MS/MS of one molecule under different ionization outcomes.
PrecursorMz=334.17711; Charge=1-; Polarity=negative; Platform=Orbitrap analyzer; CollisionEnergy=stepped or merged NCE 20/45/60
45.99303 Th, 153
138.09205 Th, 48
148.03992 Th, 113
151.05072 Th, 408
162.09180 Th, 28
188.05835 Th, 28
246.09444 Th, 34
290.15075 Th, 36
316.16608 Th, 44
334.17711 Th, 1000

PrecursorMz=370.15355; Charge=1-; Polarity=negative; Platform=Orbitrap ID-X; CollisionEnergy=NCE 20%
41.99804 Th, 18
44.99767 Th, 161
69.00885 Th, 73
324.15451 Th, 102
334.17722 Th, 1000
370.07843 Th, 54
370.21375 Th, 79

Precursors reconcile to 335.1844 from 334.17711 as [M-H]-, 335.1841 from 370.15355 as [M+Cl]-.
Write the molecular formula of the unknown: C17H25N3O4. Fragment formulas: from the [M-H]- precursor, 316.16608 C17H22N3O3-, 151.05072 C7H7N2O2-, 148.03992 C8H6NO2-, 138.09205 C8H12NO-, 45.99303 NO2-. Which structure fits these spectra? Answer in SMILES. Cc1c(NC(=O)C(C)N2CCCC(C(C)O)C2)cccc1[N+](=O)[O-].
